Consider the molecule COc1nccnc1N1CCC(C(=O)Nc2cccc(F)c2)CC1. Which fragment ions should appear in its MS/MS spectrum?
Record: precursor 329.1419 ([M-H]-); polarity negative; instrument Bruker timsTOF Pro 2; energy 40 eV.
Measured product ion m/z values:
109.028, 182
110.041, 999 <C6H5FN->
124.018, 21
136.052, 647
185.081, 315 <C10H9N4->
204.084, 165 <C12H11FNO->
233.005, 21
258.076, 114
329.140, 424 <C17H18FN4O2->
